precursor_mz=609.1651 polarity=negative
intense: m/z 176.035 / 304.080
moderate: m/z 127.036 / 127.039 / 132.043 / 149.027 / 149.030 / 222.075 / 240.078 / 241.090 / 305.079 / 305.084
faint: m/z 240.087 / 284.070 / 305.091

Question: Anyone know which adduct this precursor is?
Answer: [2M-H]-
Question: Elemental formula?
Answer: C16H13F2NO3
Question: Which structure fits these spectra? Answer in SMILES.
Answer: O=C(Cc1cc(F)ccc1F)NCc1cccc(C(=O)O)c1
Question: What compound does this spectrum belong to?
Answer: 3-{[2-(2,5-difluorophenyl)acetamido]methyl}benzoic acid
Question: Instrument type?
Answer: Bruker timsTOF Pro 2
Question: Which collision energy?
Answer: 40 eV
Question: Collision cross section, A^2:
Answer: 236.2
